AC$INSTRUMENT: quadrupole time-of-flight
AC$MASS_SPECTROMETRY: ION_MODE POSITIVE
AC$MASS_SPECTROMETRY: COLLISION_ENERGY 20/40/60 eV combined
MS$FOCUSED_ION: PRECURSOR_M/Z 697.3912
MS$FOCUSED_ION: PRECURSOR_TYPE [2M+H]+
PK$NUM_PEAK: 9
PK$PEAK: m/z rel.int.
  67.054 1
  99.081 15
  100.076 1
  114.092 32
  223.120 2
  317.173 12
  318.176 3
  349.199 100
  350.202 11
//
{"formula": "C16H24N6O3", "precursor_ion": "C32H49N12O6+", "fragments": "349.199 C16H25N6O3+; 317.173 C15H21N6O2+; 114.092 C6H12NO+; 99.081 C6H11O+", "smiles": "c1c(-c2nc(C3(OC)CCCC3)no2)nnn1CCN1CCOCC1"}
